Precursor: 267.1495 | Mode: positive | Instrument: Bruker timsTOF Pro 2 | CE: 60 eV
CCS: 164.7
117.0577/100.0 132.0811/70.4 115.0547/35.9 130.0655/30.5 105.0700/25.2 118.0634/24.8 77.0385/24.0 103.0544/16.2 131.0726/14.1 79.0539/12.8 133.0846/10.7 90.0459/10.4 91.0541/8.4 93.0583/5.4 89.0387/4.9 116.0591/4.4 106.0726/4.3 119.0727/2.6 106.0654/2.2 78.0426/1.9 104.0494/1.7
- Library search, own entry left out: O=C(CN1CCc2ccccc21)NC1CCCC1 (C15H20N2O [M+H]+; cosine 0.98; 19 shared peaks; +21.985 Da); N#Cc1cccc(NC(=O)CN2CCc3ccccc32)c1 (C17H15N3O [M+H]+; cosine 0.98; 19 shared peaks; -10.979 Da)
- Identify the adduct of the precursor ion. [M+H]+
- Which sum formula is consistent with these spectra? C17H18N2O
- Annotated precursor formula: C17H19N2O+
- Peak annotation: 132.0811 C9H10N+, 130.0655 C9H8N+, 117.0577 C8H7N+, 115.0547 C9H7+, 105.0700 C8H9+, 103.0544 C8H7+, 79.0539 C6H7+, 77.0385 C6H5+
- Structural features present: amide, aniline nitrogen, benzene ring
- What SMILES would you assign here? c12ccccc1CCN2CC(=O)Nc1ccc(C)cc1
